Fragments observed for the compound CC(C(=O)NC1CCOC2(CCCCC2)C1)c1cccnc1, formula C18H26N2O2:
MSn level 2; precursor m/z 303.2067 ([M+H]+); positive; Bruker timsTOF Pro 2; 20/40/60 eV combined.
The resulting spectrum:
77.040 4 C6H5+
79.042 4 C5H5N+
79.055 4 C6H7+
81.071 3 C6H9+
93.071 6 C7H9+
106.066 49 C7H8N+
134.061 30 C8H8NO+
135.118 8 C10H15+
151.088 45 C8H11N2O+
152.083 6 C9H12O2+
153.128 10 C10H17O+
177.103 7 C10H13N2O+
189.103 4 C11H13N2O+
207.114 36 C11H15N2O2+
303.207 100 C18H27N2O2+
